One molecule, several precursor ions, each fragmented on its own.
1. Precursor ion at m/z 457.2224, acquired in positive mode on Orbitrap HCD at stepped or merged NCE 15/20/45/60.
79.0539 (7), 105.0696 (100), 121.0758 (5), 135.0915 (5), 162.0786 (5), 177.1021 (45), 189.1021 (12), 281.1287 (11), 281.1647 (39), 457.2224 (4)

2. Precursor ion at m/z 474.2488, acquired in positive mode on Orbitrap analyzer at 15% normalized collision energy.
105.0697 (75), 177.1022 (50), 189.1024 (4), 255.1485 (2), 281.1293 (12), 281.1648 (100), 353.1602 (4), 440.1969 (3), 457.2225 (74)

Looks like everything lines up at 456.2151 from 457.2224 as [M+H]+, 456.2150 from 474.2488 as [M+NH4]+ neutral.
Q: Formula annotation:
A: C27H28N4O3
Q: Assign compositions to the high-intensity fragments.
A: from the [M+NH4]+ precursor, 457.2225 C27H29N4O3+, 353.1602 C19H21N4O3+, 189.1024 C11H13N2O+, 177.1022 C10H13N2O+, 105.0697 C8H9+
Q: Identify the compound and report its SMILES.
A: Cc1ccc(CNC(=O)c2cccc(CNC(=O)Nc3ccc4c(c3)CCC(=O)N4C)c2)cc1
